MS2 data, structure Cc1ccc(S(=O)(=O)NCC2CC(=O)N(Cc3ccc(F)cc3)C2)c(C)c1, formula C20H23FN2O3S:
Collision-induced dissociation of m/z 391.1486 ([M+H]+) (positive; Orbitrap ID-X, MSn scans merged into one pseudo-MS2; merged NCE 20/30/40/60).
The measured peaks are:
[57.0134  0.20 / 59.0291  0.06 / 63.0228  0.09 / 83.0290  0.44 / 89.0385  0.03 / 105.0696  0.07 / 109.0445  1.00 / 149.0231  0.03 / 169.0314  0.02 / 391.1482  0.22]
